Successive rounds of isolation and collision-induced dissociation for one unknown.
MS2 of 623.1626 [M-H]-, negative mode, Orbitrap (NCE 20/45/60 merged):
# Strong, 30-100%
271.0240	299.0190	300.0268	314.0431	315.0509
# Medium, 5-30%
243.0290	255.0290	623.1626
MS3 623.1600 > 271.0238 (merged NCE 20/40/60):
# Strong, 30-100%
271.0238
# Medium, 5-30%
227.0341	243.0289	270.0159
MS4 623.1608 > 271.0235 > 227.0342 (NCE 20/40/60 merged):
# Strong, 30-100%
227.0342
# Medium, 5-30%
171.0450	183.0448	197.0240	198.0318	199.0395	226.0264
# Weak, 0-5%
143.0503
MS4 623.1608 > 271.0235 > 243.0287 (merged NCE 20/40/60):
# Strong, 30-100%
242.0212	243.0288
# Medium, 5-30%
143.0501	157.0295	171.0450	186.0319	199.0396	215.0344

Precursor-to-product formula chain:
C28H31O16- -(C14H24O10)-> C14H7O6- -(CO2)-> C13H7O4-
C28H31O16- -(C14H24O10)-> C14H7O6- -(CO)-> C13H7O5-
1. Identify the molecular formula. C28H32O16
2. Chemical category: Flavonoid glycosides
3. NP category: Shikimates and Phenylpropanoids > Flavonoids
4. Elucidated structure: COc1cc(-c2oc3cc(O)cc(O)c3c(=O)c2OC2OC(COC3OC(C)C(O)C(O)C3O)C(O)C(O)C2O)ccc1O
5. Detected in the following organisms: Calendula officinalis, Ginkgo biloba, Artemisia capillaris, among others
